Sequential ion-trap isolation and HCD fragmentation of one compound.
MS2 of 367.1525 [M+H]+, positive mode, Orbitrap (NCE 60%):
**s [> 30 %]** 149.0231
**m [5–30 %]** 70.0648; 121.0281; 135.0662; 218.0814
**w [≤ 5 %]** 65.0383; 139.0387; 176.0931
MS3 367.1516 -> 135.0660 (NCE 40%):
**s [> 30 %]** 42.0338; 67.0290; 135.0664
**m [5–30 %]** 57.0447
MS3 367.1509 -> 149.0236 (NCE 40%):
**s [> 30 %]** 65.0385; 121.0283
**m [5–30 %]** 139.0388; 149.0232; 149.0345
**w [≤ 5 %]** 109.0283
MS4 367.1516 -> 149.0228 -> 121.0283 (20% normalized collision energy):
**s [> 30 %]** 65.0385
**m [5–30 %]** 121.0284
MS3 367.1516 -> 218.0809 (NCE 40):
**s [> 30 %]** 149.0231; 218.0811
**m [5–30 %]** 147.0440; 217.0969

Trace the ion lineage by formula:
C18H19N6O3+ -(C12H12N2O3)-> C6H7N4+
C18H19N6O3+ -(C10H14N6)-> C8H5O3+ -(CO)-> C7H5O2+
C18H19N6O3+ -(C6H7N5)-> C12H12NO3+
What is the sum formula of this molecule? C18H18N6O3
Canonical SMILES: C1CN(C(=O)c2ccc3c(c2)OCO3)CCN1c1ccc2nnc(C)n2n1
